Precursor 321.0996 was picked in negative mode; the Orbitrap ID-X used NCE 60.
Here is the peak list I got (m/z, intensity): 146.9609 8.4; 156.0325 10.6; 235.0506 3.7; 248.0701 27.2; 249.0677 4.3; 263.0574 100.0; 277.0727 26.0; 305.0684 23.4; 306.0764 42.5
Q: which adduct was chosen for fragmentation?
[M-H]-
Losses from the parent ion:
CH3 (a methyl radical) to 306.0764
Based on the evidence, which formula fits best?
C17H14N4O3
Which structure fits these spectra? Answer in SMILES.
COc1cc(OC)cc(-c2nc3c4ccccc4[nH]c(=O)n3n2)c1
